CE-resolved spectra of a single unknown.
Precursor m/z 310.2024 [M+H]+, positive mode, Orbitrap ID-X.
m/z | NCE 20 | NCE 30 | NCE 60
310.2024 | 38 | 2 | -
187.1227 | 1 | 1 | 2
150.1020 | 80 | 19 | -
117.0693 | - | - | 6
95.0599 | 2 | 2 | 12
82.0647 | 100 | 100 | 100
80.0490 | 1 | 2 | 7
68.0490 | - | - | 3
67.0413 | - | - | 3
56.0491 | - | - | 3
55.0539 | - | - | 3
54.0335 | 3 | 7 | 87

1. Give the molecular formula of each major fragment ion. 150.1020 C8H12N3+, 95.0599 C5H7N2+, 82.0647 C5H8N+, 54.0335 C3H4N+
2. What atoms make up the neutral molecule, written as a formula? C18H23N5
3. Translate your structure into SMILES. CC(C)c1nc2ccccc2n1C1CN(CCn2cccn2)C1
